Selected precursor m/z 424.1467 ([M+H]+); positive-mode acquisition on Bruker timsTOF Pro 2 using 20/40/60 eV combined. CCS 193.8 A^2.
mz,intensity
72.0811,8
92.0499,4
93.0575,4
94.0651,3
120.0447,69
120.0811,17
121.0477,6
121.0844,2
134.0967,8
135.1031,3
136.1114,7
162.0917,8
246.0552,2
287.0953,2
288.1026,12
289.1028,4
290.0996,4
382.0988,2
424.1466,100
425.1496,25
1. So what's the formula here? C20H26ClN3O3S
2. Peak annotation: 162.0917 C10H12NO+, 134.0967 C9H12N+, 120.0811 C8H10N+, 120.0447 C7H6NO+, 72.0811 C4H10N+
3. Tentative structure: CCN(CC)S(=O)(=O)c1cc(NC(=O)C(c2ccncc2)C(C)C)ccc1Cl
